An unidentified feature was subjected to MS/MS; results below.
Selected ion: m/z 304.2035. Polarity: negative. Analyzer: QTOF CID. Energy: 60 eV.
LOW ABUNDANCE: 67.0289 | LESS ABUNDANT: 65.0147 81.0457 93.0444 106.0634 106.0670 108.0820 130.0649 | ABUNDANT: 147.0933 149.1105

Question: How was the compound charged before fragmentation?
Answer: [M-H]-
Question: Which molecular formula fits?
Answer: C17H27N3O2
Question: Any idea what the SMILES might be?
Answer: COC1CCC(NC(=O)c2cc(C3CCCCC3)n[nH]2)CC1
